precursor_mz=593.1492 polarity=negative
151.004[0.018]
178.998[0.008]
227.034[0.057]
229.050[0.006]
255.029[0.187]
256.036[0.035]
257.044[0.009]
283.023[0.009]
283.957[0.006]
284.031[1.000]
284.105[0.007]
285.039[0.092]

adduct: [M-H]-
formula: C27H30O15
class: Flavonoid glycosides
np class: Shikimates and Phenylpropanoids / Flavonoids / Flavonols
smiles: CC1OC(OC2C(Oc3cc(O)c4c(=O)c(O)c(-c5ccc(O)cc5)oc4c3)OC(CO)C(O)C2O)C(O)C(O)C1O
name: kaempferol-7-O-hexosyl(1-2)deoxyhexoside
instrument: Orbitrap ID-X
collision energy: NCE 45
